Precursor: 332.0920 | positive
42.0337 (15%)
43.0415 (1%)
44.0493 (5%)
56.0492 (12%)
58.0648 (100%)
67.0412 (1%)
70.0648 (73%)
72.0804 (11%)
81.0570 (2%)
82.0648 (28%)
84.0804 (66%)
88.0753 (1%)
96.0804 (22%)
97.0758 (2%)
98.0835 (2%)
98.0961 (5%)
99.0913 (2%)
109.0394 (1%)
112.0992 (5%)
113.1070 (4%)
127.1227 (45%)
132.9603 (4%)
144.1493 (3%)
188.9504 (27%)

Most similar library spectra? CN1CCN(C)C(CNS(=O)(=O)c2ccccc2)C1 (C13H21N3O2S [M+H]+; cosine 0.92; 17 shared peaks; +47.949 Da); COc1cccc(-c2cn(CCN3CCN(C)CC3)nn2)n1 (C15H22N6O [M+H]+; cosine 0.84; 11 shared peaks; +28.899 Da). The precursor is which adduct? [M+H]+. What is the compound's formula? C14H19Cl2N3O2. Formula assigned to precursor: C14H20Cl2N3O2+. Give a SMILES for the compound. c1(O)cc(Cl)cc(Cl)c1C(=O)NCC1CN(C)CCN1C. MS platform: Orbitrap ID-X. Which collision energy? NCE 60%.
